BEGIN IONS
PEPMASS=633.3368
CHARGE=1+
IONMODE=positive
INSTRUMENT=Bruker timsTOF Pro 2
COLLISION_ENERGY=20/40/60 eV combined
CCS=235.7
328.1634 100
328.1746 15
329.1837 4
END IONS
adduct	[2M+Na]+
formula	C16H23N3O3
